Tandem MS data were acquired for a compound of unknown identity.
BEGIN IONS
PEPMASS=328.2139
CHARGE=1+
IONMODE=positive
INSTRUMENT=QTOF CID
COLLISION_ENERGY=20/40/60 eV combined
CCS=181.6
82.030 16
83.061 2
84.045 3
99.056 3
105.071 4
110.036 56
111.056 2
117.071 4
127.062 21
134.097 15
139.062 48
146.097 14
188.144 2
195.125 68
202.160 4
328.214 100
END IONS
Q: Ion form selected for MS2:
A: [M+H]+
Q: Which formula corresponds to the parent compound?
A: C18H25N5O
Q: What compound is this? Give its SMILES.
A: CC(C)C(CNC(=O)c1cn(C)nn1)N1CCc2ccccc2C1
